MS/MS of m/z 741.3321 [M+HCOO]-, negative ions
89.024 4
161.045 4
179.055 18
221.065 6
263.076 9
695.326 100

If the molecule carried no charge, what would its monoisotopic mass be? 696.3357. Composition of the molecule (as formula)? C35H52O14. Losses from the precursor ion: CH2O2 (formic acid from the adduct) to 695.326. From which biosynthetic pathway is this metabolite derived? Terpenoids > Steroids > Cardenolides. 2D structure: CC12CCC(OC3OC(CO)C(O)C(O)C3OC3OC(CO)C(O)C(O)C3O)CC1=CCC1C2CCC2(C)C(C3=CC(=O)OC3)CCC12O. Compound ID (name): Xysmalorin. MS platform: Orbitrap ID-X. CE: NCE 15.
